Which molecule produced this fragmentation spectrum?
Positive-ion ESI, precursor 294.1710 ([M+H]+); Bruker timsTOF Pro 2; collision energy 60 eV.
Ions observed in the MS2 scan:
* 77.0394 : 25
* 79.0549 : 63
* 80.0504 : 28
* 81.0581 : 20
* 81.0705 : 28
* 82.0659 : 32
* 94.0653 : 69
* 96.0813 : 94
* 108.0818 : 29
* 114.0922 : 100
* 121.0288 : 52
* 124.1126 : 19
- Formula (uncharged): C16H23NO4
- Can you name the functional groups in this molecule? carboxylic acid, methoxy, tertiary amine, benzene ring, piperidine
- Molecular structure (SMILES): COCC1CCN(CCOc2ccccc2C(=O)O)CC1
